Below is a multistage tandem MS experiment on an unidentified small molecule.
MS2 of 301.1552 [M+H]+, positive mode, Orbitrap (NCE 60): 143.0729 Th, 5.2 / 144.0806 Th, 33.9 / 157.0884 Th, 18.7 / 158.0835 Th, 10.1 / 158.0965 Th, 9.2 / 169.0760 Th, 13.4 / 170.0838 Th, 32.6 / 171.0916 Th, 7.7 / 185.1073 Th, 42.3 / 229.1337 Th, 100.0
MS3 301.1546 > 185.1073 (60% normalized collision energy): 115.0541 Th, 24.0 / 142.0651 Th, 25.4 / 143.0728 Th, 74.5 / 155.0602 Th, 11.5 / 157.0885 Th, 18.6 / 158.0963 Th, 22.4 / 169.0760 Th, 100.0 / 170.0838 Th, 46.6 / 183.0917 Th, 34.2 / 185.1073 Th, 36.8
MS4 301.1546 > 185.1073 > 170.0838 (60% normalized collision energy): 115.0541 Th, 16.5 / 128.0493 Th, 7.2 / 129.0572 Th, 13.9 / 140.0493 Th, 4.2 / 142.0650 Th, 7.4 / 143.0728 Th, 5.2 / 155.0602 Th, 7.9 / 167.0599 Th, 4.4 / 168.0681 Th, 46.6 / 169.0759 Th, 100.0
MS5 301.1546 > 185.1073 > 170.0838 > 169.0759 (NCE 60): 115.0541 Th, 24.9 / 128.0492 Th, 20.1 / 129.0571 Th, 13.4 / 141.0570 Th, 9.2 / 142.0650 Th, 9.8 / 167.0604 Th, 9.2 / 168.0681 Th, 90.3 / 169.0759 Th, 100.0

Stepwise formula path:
C17H21N2O3+ -(C5H8O3)-> C12H13N2+ -(CH3)-> C11H10N2+ -(H)-> C11H9N2+
1. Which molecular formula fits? C17H20N2O3
2. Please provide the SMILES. CCOC(=O)c1cnc2ccc(C)cc2c1N1CCOCC1
